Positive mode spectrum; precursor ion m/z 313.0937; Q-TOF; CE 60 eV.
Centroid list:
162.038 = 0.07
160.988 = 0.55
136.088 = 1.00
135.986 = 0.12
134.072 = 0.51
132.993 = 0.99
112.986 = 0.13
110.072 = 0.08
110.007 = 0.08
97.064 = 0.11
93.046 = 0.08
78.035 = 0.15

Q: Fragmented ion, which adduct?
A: [M+H]+
Q: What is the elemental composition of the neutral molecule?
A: C13H14F2N4OS
Q: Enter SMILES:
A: Cc1nc2n(n1)CC(NC(=O)c1ccsc1C(F)F)CC2
Q: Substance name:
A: 2-(difluoromethyl)-N-{2-methyl-5H,6H,7H,8H-[1,2,4]triazolo[1,5-a]pyridin-6-yl}thiophene-3-carboxamide
